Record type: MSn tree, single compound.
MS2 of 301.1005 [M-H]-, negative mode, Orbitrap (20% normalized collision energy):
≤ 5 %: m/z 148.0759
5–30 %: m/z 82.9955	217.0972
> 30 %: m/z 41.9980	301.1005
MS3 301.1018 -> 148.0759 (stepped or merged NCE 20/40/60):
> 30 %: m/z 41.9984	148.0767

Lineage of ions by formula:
C16H17N2O2S- -(C7H7NOS)-> C9H10NO-
Question: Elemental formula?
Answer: C16H18N2O2S
Question: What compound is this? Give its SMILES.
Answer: Cc1ccc(C(=O)NCCNC(=O)c2cccs2)cc1C
